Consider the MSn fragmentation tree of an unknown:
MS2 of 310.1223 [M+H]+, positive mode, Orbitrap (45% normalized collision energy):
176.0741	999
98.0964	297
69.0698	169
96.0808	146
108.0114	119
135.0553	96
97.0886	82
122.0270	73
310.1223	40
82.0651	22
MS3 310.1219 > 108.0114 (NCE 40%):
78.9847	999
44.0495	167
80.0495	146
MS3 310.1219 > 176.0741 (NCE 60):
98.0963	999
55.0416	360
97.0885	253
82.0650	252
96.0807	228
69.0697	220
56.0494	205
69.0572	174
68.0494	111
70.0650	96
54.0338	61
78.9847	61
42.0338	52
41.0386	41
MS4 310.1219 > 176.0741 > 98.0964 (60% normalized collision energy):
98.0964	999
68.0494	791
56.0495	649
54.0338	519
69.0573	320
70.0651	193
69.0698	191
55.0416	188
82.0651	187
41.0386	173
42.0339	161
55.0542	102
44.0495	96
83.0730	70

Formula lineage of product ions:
C14H20N3O3S+ -(C12H14N2O)-> C2H6NO2S+
C14H20N3O3S+ -(C7H6N2O)-> C7H14NO2S+ -(CH2O2S)-> C6H12N+
Formula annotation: C14H19N3O3S. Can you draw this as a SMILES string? CS(=O)(=O)N1CCC(CNc2nc3ccccc3o2)CC1.
